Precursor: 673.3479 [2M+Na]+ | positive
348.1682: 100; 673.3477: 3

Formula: C19H23N3O2
Instrument: Bruker timsTOF Pro 2
Collision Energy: stepped 20/40/60 eV
Ccs: 260.1
